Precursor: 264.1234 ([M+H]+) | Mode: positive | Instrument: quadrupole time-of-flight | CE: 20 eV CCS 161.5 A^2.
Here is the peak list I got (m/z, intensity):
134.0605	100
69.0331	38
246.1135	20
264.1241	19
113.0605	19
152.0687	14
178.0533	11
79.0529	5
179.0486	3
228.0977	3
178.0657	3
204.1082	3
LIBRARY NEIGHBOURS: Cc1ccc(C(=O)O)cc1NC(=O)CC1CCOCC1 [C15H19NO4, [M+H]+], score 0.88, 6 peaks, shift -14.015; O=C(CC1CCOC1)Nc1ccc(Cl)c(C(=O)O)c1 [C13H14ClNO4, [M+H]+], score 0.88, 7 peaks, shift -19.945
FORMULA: C14H17NO4
FRAGMENTS: 246.1135 C14H16NO3+; 178.0657 C13H8N+; 134.0605 C8H8NO+; 113.0605 C6H9O2+; 79.0529 C6H7+; 69.0331 C4H5O+
SMILES: Cc1ccc(C(=O)O)cc1NC(=O)CC1CCOC1
